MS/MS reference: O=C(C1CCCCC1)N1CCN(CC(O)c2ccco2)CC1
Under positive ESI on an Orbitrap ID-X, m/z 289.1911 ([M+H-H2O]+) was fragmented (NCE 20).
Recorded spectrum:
strong [30-100%]: m/z 179.1179, 289.1910
medium [5-30%]: m/z 83.0854
weak [0-5%]: m/z 111.0803, 178.1100, 207.1491
